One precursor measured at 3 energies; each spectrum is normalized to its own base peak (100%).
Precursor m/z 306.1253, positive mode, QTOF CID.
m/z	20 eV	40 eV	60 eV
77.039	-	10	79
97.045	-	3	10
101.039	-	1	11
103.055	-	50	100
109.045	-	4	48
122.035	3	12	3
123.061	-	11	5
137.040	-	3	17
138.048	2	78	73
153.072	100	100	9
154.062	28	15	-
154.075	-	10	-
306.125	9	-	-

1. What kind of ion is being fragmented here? [M+H]+
2. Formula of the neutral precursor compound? C15H16FN3O3
3. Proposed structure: COC(=O)c1ccc(NC(C)c2cc(F)ccc2OC)nn1
4. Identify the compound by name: methyl 6-{[1-(5-fluoro-2-methoxyphenyl)ethyl]amino}pyridazine-3-carboxylate
